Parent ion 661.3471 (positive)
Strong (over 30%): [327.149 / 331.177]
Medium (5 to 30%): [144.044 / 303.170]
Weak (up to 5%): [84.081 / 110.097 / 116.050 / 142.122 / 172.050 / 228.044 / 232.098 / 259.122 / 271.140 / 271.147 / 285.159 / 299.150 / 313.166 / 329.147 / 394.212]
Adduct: [2M+H]+
Formula: C17H22N4O3
Fragments: 331.177 C17H23N4O3+; 144.044 C9H6NO+; 116.050 C8H6N+
Smiles: COCC1CN(C(=O)c2cccc(-n3ccnn3)c2)CC(C)(C)O1
Instrument: Bruker timsTOF Pro 2
Collision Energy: 20/40/60 eV combined
Ccs: 256.7
